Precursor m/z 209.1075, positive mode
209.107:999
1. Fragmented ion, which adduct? [M+H]+
2. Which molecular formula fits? C14H12N2
3. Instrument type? Orbitrap ID-X
4. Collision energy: NCE 15%
